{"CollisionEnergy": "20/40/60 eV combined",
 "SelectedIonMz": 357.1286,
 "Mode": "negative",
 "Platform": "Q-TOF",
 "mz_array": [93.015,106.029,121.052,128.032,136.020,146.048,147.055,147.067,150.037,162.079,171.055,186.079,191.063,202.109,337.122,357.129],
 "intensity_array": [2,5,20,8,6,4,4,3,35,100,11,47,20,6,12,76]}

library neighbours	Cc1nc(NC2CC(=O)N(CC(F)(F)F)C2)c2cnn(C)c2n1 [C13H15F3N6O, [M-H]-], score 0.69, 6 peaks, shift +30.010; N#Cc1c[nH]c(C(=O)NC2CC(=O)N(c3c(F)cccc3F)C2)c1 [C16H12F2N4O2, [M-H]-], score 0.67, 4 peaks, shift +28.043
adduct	[M-H]-
candidate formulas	C12H22N8OS2 (+0.2 ppm), C11H24ClFN6O2S (+1.3 ppm), C17H16F2N6O (+1.4 ppm), C9H20F2N8O3S (+3.2 ppm), C16H18N6O4 (-8.6 ppm); 90 CHNOPSFCl formulas within 10 ppm
formula	C17H16F2N6O
precursor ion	C17H15F2N6O-
fragments	337.122 C17H14FN6O-; 202.109 C10H12N5-; 191.063 C10H8FN2O-; 186.079 C9H8N5-; 171.055 C10H7N2O-; 162.079 C7H8N5-; 150.037 C8H5FNO-; 128.032 C6H4F2N-
smiles	Cc1nc(NC2CC(=O)N(c3c(F)cccc3F)C2)c2cnn(C)c2n1
